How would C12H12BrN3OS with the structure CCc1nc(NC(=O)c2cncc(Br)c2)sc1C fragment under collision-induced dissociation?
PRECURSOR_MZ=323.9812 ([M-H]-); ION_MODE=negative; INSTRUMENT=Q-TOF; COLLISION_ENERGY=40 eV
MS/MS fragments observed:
78.918 524
155.944 55
180.940 98
223.946 999
323.981 32
Ion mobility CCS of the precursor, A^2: 168.0
